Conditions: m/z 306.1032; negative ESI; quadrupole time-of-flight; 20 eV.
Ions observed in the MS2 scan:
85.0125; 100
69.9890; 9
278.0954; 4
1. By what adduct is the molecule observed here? [M-H]-
2. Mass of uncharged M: 307.1103
3. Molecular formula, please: C13H17N5O2S
4. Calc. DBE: 8
5. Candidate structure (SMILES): n1nsc(C(=O)NC2CCOC2c2cnn(C)c2)c1CC
6. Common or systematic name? 4-ethyl-N-[(2R,3S)-2-(1-methyl-1H-pyrazol-4-yl)oxolan-3-yl]-1,2,3-thiadiazole-5-carboxamide
